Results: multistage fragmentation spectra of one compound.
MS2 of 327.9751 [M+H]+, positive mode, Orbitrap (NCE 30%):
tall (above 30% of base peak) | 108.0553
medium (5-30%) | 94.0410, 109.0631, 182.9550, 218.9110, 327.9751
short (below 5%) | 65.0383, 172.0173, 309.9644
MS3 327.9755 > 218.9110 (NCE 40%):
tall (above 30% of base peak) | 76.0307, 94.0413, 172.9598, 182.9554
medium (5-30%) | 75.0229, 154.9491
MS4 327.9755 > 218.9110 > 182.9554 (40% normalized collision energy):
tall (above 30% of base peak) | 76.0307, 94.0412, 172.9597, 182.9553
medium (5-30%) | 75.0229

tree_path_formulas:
C11H11BrN3O2S+ -(C5H7N3)-> C6H4BrO2S+
Q: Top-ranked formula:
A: C11H10BrN3O2S
Q: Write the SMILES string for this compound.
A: O=S(=O)(NCc1cccnn1)c1ccccc1Br
